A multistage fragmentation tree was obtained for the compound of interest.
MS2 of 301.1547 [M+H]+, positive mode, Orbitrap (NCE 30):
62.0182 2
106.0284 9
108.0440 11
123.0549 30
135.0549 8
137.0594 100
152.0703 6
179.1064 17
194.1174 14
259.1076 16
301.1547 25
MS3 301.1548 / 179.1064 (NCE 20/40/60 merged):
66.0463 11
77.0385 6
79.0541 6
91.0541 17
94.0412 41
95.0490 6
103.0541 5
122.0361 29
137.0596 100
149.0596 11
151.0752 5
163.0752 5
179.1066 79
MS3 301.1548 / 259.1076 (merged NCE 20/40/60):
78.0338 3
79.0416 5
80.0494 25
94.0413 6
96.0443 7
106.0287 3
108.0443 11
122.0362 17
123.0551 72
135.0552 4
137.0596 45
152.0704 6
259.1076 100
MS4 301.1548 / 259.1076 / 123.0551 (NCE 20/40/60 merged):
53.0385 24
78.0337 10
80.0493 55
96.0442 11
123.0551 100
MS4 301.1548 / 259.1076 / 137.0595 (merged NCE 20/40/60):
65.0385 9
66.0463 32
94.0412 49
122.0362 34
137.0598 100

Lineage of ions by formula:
C17H21N2O3+, minus C6H6N2O gives C11H15O2+
C17H21N2O3+, minus C3H6 gives C14H15N2O3+, minus C8H8O2 gives C6H7N2O+
C17H21N2O3+, minus C3H6 gives C14H15N2O3+, minus C6H6N2O gives C8H9O2+
Write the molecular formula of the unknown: C17H20N2O3. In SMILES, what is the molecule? CCCOc1ccc(CNC(=O)c2cccnc2)cc1OC.
